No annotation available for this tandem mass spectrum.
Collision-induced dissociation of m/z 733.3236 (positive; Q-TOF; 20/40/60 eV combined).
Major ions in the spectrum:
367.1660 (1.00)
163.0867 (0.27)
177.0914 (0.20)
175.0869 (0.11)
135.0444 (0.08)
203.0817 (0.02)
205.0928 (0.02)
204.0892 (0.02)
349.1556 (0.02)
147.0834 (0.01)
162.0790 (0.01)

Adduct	[2M+H]+
Neutral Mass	366.1580
Fragments	367.1660 C21H23N2O4+, 177.0914 C11H13O2+, 175.0869 C10H11N2O+, 163.0867 C9H11N2O+, 135.0444 C8H7O2+
Formula	C21H22N2O4
Groups	amide; lactam; benzene ring
Smiles	CC1(C)Cc2cccc(OCC(=O)Nc3ccc4c(c3)NC(=O)CC4)c2O1
